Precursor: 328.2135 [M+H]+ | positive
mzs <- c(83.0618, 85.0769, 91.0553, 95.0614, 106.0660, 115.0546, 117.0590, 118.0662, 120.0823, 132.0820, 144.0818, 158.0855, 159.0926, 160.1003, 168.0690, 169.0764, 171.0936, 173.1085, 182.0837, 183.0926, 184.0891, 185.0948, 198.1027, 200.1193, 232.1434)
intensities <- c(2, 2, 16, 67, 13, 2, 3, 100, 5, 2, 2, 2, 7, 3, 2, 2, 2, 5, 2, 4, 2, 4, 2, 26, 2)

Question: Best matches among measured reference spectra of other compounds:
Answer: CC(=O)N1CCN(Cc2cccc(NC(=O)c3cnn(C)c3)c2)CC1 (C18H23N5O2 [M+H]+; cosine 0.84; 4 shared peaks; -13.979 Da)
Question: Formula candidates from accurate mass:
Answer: C18H25N5O (+1.0 ppm), C13H31FN3O3P (-7.6 ppm), C11H30N5O4P (+8.2 ppm); 19 CHNOPSFCl formulas within 10 ppm
Question: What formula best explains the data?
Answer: C18H25N5O
Question: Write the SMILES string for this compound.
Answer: CC(=O)N1CCN(Cc2cccc(NCc3ccnn3C)c2)CC1
Question: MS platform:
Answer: Bruker timsTOF Pro 2
Question: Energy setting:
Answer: 40 eV
Question: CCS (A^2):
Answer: 169.6
